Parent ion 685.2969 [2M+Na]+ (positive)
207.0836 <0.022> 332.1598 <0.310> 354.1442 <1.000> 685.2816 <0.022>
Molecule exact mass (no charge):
331.1532
Formula:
C17H21N3O4
MS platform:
Bruker timsTOF Pro 2
CE:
20 eV
Collision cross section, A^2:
243.0
